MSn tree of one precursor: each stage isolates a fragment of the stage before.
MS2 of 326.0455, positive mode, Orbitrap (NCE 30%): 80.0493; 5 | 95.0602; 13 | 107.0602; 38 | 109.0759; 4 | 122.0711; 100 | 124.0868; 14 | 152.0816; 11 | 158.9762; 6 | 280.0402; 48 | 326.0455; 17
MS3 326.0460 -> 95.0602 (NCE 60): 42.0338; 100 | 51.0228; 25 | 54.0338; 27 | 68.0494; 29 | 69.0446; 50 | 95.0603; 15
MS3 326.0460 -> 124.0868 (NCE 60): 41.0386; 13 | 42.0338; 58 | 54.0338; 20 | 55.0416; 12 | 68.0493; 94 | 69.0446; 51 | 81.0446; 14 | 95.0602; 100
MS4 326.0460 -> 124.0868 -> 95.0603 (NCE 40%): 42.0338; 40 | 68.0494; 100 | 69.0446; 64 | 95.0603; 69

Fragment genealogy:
C14H14Cl2N3O2+ -(C9H7Cl2NO2)-> C5H7N2+
C14H14Cl2N3O2+ -(C8H4Cl2O2)-> C6H10N3+ -(CH3N)-> C5H7N2+
ADDUCT: [M+H]+
FORMULA: C14H13Cl2N3O2
SMILES: Clc1cc(Cl)cc(C(O)C(=O)N2CCc3[nH]ncc3C2)c1
